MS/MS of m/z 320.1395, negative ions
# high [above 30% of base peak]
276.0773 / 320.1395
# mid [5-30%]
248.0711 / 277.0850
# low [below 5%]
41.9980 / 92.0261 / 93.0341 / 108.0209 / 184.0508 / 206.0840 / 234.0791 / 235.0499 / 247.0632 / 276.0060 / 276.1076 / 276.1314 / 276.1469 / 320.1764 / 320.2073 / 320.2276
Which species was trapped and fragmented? [M-H]-. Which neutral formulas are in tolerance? C14H19F4N3O (+1.1 ppm), C9H17F2N9O2 (-1.7 ppm), C19H19N3O2 (-3.0 ppm), C11H21ClFN7O (-3.9 ppm); 17 CHNOPSFCl formulas within 5 ppm. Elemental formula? C19H19N3O2. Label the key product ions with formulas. 277.0850 C16H11N3O2-, 276.0773 C16H10N3O2-, 184.0508 C10H6N3O-. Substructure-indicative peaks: 41.9980 = cyanate. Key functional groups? amide; benzene ring; pyrazole. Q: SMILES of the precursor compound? CC(C)Oc1ccc(C(=O)Nc2cccc(-c3ccn[nH]3)c2)cc1. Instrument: Orbitrap ID-X. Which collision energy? NCE 20/45/60 merged.
